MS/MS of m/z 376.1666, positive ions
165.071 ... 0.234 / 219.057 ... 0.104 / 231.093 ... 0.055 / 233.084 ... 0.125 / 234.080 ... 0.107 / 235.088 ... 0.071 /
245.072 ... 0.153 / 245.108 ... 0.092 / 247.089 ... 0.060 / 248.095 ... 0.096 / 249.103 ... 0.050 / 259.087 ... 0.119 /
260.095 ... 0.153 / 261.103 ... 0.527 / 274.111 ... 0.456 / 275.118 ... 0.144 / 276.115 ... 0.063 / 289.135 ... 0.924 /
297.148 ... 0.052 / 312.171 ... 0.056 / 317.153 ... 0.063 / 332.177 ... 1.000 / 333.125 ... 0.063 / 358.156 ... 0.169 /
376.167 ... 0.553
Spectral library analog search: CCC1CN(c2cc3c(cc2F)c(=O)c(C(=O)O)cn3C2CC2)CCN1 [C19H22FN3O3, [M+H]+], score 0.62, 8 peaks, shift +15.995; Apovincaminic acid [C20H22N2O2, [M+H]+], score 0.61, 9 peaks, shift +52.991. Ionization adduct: [M+H]+. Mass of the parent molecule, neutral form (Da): 375.1594. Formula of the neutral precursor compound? C19H22FN3O4. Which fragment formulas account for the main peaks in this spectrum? 332.177 C18H23FN3O2+, 289.135 C16H18FN2O2+, 261.103 C14H14FN2O2+. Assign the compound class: Quinoline carboxylic acids. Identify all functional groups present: carboxylic acid, methoxy, secondary amine, aniline nitrogen, benzene ring, pyridine, piperazine. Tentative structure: N1CCN(c2c(F)cc3c(=O)c(C(=O)O)cn(C4CC4)c3c2OC)CC1C. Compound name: Gatifloxacin. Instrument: Orbitrap ID-X. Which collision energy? 30% (normalized).
